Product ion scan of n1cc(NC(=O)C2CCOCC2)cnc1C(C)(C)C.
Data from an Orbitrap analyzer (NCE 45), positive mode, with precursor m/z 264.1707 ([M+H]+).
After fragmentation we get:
- 30-100%: 152.118 [C8H14N3+], 264.171 [C14H22N3O2+]
- 5-30%: 67.054 [C5H7+], 85.065 [C5H9O+], 137.095 [C7H11N3+], 153.102, 178.098 [C9H12N3O+], 249.147 [C13H19N3O2+]
